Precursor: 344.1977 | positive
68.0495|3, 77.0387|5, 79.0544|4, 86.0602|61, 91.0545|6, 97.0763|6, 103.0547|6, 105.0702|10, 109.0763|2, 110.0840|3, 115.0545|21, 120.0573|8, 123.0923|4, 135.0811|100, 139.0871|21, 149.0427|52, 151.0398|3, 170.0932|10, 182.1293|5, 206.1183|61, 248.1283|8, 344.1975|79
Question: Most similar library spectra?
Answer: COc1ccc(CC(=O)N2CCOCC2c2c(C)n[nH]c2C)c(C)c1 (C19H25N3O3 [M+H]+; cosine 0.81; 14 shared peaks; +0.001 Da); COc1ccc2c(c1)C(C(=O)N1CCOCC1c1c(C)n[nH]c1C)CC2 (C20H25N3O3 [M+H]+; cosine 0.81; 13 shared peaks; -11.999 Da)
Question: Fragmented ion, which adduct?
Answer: [M+H]+
Question: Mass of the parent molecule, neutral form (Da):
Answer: 343.1896
Question: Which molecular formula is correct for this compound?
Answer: C19H25N3O3
Question: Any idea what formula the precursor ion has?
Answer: C19H26N3O3+
Question: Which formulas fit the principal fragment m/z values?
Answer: 206.1183 C12H16NO2+, 139.0871 C7H11N2O+, 135.0811 C9H11O+, 115.0545 C9H7+, 86.0602 C4H8NO+
Question: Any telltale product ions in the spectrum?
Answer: 91.0545 = benzyl/tropylium; 77.0387 = phenyl
Question: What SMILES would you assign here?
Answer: COc1cc(CC(=O)N2CCOCC2c2c(C)n[nH]c2C)ccc1C
Question: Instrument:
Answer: Bruker timsTOF Pro 2
Question: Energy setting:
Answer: stepped 20/40/60 eV
Question: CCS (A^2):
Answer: 175.1
